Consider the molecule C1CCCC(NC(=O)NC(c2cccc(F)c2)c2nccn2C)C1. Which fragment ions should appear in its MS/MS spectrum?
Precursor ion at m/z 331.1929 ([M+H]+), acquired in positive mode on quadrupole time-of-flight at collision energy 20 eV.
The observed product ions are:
mass | Height | ion
189.0830 | 100 | C11H10FN2+
206.1090 | 34 | C11H13FN3+
232.0890 | 60 | C12H11FN3O+
331.1937 | 3 | C18H24FN4O+
Ion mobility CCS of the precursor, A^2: 182.9
